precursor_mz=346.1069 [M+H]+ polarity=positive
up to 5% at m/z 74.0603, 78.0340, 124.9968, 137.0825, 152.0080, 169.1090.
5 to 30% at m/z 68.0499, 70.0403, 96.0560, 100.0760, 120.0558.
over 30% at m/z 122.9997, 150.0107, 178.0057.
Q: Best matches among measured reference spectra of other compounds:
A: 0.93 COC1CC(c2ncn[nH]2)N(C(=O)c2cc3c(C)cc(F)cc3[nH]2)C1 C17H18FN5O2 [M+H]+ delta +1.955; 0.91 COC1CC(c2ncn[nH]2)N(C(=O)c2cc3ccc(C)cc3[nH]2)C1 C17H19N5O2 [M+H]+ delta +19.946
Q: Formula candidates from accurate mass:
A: C16H16ClN5O2 (+1.1 ppm), C11H21F2N3O3S2 (+1.1 ppm), C10H16F4N5O2P (+5.4 ppm), C19H14F3NO2 (+5.7 ppm); 76 CHNOPSFCl formulas within 10 ppm
Q: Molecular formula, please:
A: C16H16ClN5O2
Q: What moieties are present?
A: amide; methoxy; benzene ring; indole; pyrrolidine; aryl chloride
Q: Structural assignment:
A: COC1CC(c2ncn[nH]2)N(C(=O)c2cc3ccc(Cl)cc3[nH]2)C1
Q: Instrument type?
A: Bruker timsTOF Pro 2
Q: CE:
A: 60 eV
Q: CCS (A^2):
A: 183.1
